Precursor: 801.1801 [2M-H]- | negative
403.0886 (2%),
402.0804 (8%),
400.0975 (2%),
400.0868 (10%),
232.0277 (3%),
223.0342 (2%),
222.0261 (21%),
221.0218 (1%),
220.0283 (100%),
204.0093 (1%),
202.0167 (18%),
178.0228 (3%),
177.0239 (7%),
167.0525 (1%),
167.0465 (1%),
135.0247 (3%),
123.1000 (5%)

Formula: C20H17ClFN3O3
Fragments: 400.0868 C20H16ClFN3O3-, 220.0283 C10H7ClN3O-
Smiles: COC(=O)C(CNC(=O)c1c[nH]nc1-c1ccc(Cl)cc1)c1ccc(F)cc1
Instrument: Bruker timsTOF Pro 2
Collision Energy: 60 eV
Ccs: 274.1
